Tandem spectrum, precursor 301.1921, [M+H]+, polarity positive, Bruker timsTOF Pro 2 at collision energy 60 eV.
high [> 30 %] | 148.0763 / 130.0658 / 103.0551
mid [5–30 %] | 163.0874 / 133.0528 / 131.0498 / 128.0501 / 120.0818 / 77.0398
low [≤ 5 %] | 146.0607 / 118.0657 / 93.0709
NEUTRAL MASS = 300.1838
PRECURSOR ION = C18H25N2O2+
FRAGMENTS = 148.0763 C9H10NO+, 131.0498 C9H7O+, 130.0658 C9H8N+, 103.0551 C8H7+, 77.0398 C6H5+
FORMULA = C18H24N2O2
RDBE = 8
GROUPS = amide; pyridine
SMILES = C1CCC(NC(=O)CC(C2CC2)C2CC2)c2ccc(=O)[nH]c21
NAME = 3,3-dicyclopropyl-N-(2-oxo-1,2,5,6,7,8-hexahydroquinolin-5-yl)propanamide
